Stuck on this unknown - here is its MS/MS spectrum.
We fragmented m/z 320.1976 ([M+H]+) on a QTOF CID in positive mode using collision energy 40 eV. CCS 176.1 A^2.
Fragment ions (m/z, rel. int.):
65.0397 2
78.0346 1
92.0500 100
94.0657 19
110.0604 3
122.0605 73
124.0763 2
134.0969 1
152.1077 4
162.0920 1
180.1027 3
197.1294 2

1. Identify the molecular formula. C17H25N3O3
2. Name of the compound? (2R,3S)-2-{1-[(2-methoxypyridin-3-yl)methyl]piperidin-4-yl}oxolane-3-carboxamide
3. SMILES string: COc1ncccc1CN1CCC(C2OCCC2C(N)=O)CC1
